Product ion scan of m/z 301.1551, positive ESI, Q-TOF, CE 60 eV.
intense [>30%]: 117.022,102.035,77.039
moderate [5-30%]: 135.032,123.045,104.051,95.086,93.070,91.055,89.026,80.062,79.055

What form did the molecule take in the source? [M+H]+. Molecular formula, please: C17H20N2O3. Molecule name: 2-(4-cyano-3-methoxyphenoxy)-N-(dicyclopropylmethyl)acetamide. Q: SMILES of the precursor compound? COc1cc(OCC(=O)NC(C2CC2)C2CC2)ccc1C#N.
